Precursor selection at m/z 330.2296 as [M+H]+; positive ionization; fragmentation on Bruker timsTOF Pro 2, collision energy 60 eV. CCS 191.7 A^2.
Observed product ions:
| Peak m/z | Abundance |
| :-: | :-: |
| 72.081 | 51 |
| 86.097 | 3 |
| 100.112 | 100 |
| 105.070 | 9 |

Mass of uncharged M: 329.2216. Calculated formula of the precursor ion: C18H28N5O+. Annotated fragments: 105.070 C8H9+; 100.112 C6H14N+; 72.081 C4H10N+. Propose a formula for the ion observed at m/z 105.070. C8H9+. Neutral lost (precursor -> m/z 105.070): C10H19N5O. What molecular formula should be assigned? C18H27N5O. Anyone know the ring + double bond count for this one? 8. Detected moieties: tertiary amine; urea; benzene ring; pyrazole. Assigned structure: CCN(CC)CCn1cc(NC(=O)NCc2ccc(C)cc2)cn1.
